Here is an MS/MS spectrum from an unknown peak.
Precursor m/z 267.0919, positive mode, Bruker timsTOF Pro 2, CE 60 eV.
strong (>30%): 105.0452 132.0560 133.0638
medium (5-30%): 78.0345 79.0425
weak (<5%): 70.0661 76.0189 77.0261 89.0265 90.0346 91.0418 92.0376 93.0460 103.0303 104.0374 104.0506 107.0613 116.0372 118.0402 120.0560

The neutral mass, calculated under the [M+H]+ assumption, is 267.0919 - 1.0073 = 266.0846 Da.
10 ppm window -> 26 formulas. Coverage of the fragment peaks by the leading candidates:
C9H8F2N8 +2.3 ppm, 100%
C11H14N4O2S +3.3 ppm, 100%
C16H11FN2O -3.4 ppm, 100%
C13H12F2N2O2 -7.7 ppm, 100%
C13H15ClN2O2 +9.1 ppm, 100%
Equal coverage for C11H14N4O2S and C9H8F2N8 in the MS/MS; the formula we report is C11H14N4O2S (+3.3 ppm, RDBE 7).
Fragment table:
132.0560 C7H6N3+, loss of C4H9NO2S
116.0372 C7H4N2+, loss of C4H11N2O2S
These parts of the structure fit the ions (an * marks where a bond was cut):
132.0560 *c1cnc2c(cnn2C)c1
It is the C11H14N4O2S compound drawn as Cn1ncc2cc(S(=O)(=O)NC3(C)CC3)cnc21.
